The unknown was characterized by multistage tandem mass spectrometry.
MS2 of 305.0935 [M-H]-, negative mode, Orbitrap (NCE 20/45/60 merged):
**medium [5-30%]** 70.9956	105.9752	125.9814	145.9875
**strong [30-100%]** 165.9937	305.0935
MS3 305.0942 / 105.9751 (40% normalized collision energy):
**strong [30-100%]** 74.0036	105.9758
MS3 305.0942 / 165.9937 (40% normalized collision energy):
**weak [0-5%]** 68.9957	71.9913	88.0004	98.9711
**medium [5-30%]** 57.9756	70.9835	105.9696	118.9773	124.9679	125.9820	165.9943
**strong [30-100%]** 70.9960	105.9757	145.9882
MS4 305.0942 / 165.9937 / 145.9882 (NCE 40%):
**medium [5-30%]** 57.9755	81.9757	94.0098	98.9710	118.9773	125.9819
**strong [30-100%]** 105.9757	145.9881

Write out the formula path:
C13H16F3N2OS-, minus C8H16F3NO gives C5NS-
C13H16F3N2OS-, minus C8H13NO gives C5H3F3NS-, minus FH gives C5H2F2NS-
formula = C13H17F3N2OS
smiles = CCC1(CNC(=O)Cc2nc(C(F)(F)F)cs2)CCC1
